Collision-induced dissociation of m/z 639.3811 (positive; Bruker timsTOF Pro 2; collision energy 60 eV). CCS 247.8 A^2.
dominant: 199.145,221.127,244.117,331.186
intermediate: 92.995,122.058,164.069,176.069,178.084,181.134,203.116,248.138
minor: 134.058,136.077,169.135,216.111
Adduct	[2M+Na]+
Formula	C14H24N6O2
Fragments	331.186 C14H24N6NaO2+; 244.117 C10H15N5NaO+; 221.127 C10H18N2NaO2+; 199.145 C10H19N2O2+; 181.134 C10H17N2O+; 176.069 C8H11NNaO2+; 122.058 C5H9NNaO+; 92.995 C3H2NaO2+
Smiles	CN(C)C(=O)CC1(O)CCCN(Cc2nnnn2C2CC2)C1
